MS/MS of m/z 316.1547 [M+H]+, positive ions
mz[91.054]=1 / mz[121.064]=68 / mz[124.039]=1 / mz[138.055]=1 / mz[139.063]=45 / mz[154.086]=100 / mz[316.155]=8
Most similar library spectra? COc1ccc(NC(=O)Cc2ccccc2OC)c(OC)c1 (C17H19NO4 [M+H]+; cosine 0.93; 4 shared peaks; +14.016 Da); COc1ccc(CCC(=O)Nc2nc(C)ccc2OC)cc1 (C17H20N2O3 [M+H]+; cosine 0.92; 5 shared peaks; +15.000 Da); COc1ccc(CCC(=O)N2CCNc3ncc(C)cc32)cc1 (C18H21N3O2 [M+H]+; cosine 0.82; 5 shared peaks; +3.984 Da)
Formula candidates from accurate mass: C9H23FN5O4P (+0.8 ppm), C18H21NO4 (+1.2 ppm), C11H27ClN3O3P (-1.4 ppm); 16 CHNOPSFCl formulas within 5 ppm
Write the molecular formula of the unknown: C18H21NO4
Major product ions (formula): 154.086 C8H12NO2+; 139.063 C7H9NO2+; 121.064 C8H9O+
Characteristic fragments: 121.064 = methoxybenzyl
Compound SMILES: COc1ccc(CCC(=O)Nc2cc(OC)ccc2OC)cc1
Which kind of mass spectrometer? Orbitrap ID-X
CE: merged NCE 15/20/60
